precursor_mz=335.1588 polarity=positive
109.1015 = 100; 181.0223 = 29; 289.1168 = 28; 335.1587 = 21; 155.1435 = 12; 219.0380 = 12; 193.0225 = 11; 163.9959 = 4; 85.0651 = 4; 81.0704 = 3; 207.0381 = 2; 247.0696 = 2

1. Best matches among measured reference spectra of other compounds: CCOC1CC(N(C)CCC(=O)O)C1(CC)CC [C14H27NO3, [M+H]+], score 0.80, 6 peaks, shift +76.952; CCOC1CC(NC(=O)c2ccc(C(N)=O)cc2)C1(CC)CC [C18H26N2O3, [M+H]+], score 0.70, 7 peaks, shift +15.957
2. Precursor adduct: [M+H]+
3. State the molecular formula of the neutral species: C15H21F3N2O3
4. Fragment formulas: 289.1168 C13H16F3N2O2+; 181.0223 C5H4F3N2O2+; 109.1015 C8H13+
5. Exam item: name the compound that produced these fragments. N-(3-ethoxy-2,2-diethylcyclobutyl)-5-(trifluoromethyl)-1,3-oxazole-4-carboxamide
6. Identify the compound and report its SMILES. CCOC1CC(NC(=O)c2ncoc2C(F)(F)F)C1(CC)CC
7. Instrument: Bruker timsTOF Pro 2
8. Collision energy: 20 eV
9. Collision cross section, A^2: 170.0
